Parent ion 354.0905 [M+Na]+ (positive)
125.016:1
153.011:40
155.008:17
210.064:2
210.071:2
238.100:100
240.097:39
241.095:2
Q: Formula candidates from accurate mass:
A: C15H22ClNO3S (+1.2 ppm), C21H17NOS (-5.5 ppm), C8H19ClFN7O2S (+5.8 ppm), C10H22NO9P (-5.9 ppm); 69 CHNOPSFCl formulas within 10 ppm
Q: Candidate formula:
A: C15H22ClNO3S
Q: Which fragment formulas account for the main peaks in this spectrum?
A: 238.100 C13H17ClNO+, 153.011 C8H6ClO+
Q: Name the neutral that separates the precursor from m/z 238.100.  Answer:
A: C2H5NaO2S
Q: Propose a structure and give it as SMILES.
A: CCN(C(=O)c1ccc(Cl)cc1C)C(C)CS(=O)(=O)CC
Q: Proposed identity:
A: 4-chloro-N-[1-(ethanesulfonyl)propan-2-yl]-N-ethyl-2-methylbenzamide
Q: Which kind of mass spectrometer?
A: Bruker timsTOF Pro 2
Q: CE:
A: 40 eV
Q: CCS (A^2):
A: 182.7
